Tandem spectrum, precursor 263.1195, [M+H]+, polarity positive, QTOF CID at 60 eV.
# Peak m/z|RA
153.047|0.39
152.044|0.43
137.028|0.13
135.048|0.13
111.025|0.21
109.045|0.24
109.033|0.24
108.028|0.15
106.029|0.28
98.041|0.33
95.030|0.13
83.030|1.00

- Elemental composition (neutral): C14H15FN2O2
- Which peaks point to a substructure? 109.045 = fluorobenzyl
- Which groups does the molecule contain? benzene ring, aryl fluoride
- Canonical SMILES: Fc1cccc2oc(N3CCOCC4(CC4)C3)nc12
